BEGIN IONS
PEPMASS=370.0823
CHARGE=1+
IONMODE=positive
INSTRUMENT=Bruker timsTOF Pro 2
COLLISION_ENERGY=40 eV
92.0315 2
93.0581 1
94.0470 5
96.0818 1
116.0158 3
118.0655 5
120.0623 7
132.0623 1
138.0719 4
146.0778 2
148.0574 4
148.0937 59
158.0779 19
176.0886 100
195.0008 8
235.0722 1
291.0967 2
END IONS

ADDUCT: [M+H]+
PRECURSOR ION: C11H18F2N5O3S2+
FRAGMENTS: 195.0008 C3H7N4O2S2+, 176.0886 C8H12F2NO+, 158.0779 C8H10F2N+, 148.0937 C7H12F2N+, 120.0623 C5H8F2N+
FORMULA: C11H17F2N5O3S2
GROUPS: amide, tertiary amine, sulfonamide, piperidine
SMILES: O=S(C)(=O)Nc1nnc(NC(=O)C2CCN(CC(F)F)CC2)s1
